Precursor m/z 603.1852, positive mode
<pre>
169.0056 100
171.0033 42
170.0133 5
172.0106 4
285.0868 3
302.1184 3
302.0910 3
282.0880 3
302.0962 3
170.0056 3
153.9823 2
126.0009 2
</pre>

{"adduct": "[2M+H]+", "formula": "C14H17ClFNO3", "precursor_ion": "C28H35Cl2F2N2O6+", "name": "[1-(2-chloro-6-methoxybenzoyl)-3-fluoropiperidin-3-yl]methanol", "smiles": "COc1cccc(Cl)c1C(=O)N1CCCC(F)(CO)C1", "instrument": "Bruker timsTOF Pro 2", "collision_energy": "60 eV", "ccs": "227.3"}
